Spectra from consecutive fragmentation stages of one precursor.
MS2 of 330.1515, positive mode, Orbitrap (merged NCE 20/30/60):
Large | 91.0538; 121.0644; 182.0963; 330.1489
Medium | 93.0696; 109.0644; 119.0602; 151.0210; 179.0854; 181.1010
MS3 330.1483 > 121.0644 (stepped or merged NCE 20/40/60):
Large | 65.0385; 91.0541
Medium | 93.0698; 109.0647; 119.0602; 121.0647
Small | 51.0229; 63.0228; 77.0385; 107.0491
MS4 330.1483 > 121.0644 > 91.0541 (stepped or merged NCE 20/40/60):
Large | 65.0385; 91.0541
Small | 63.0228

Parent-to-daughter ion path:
C19H24NO2S+ -(C11H15NOS)-> C8H9O+ -(CH2O)-> C7H7+
What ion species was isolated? [M+H]+
What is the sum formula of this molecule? C19H23NO2S
Structure, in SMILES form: c1ccc(C(Sc2ccccc2)C(=O)NCCCOCC)cc1
